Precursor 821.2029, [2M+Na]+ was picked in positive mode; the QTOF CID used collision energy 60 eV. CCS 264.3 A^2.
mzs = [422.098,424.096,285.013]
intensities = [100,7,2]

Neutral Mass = 399.1075
Formula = C20H21N3O2S2
Smiles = C(Sc1ncnc2sc3c(c12)CCCC3)C(=O)NCc1ccccc1OC
